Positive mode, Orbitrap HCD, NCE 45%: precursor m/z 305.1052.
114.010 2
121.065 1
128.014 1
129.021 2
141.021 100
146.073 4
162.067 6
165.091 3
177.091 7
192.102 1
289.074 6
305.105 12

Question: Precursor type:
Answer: [M+H]+
Question: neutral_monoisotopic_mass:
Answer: 304.0979
Question: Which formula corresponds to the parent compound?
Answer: C16H17ClN2O2
Question: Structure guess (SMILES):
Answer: COc1cc2c(cc1OC)CN(c1ccncc1Cl)CC2
